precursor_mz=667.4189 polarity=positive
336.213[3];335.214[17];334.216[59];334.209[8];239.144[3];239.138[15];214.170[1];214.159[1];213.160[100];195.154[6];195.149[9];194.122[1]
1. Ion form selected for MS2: [2M+H]+
2. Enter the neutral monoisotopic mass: 333.2052
3. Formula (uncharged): C18H27N3O3
4. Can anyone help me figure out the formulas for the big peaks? 239.138 C12H19N2O3+, 213.160 C11H21N2O2+, 195.149 C11H19N2O+
5. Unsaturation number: 7
6. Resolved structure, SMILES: Cc1cc(C)c(C(=O)N2CCC(CC3OCCC3C(N)=O)CC2)[nH]1
7. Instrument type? Bruker timsTOF Pro 2
8. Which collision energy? 40 eV
9. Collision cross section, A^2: 254.5
